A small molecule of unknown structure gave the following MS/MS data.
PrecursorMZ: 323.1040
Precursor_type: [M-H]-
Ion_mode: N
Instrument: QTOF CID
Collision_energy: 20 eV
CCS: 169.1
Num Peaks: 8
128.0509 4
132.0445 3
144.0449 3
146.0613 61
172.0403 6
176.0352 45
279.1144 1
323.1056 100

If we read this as [M-H]-, the neutral should be 323.1040 + 1.0073 = 324.1113 Da.
63 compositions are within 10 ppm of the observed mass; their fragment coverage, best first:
C18H16N2O4 +0.8 ppm, 100%
C11H16N8O2S -1.3 ppm, 100%
C15H17FN2O5 -2.7 ppm, 100%
Fragment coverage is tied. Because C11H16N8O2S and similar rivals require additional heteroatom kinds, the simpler C18H16N2O4 is chosen (+0.8 ppm; RDBE 12).
Product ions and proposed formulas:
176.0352 C9H6NO3-, loss of C9H9NO
172.0403 C10H6NO2-, loss of C8H9NO2
146.0613 C9H8NO-, loss of C9H7NO3
144.0449 C9H6NO-, loss of C9H9NO3
128.0509 C9H6N-, loss of C9H9NO4
Give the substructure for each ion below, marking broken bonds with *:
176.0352 *C(=O)NCc1ccc(C(=O)O)cc1
172.0403 *C(=O)C1CC(=O)Nc2ccccc21
146.0613 *C1CC(=O)Nc2ccccc21
144.0449 *C1CC(=O)Nc2ccccc21
Identified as c1cc(C(=O)O)ccc1CNC(=O)C1CC(=O)Nc2ccccc21 (molecular formula C18H16N2O4).
Isomers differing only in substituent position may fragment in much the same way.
